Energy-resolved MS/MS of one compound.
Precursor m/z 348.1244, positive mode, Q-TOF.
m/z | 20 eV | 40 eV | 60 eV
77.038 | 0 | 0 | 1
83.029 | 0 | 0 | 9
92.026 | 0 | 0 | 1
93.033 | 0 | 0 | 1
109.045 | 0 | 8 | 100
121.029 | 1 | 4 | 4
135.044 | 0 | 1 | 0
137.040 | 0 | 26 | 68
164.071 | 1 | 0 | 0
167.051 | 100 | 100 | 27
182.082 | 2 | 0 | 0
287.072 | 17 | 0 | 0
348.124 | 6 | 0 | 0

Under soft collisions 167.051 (C9H8FO2+) leads; under hard collisions 109.045 (C7H6F+) leads.
1. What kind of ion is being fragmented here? [M+H]+
2. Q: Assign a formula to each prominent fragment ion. 287.072 C16H12FO4+; 167.051 C9H8FO2+; 137.040 C8H6FO+; 109.045 C7H6F+
3. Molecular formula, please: C18H18FNO5
4. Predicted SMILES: COC(=O)c1cc(F)ccc1COc1ccc(C(=O)NCCO)cc1
